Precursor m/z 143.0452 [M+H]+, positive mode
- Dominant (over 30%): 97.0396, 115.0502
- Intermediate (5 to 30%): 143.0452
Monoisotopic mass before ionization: 142.0378. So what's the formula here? C5H6N2O3. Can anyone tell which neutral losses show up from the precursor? CO (carbon monoxide) to 115.0502; CH2O2 (formic acid (or H2O + CO)) to 97.0396. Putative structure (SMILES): O=C(O)CC1=NNC(=O)C1. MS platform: Orbitrap ID-X. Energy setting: NCE 20.
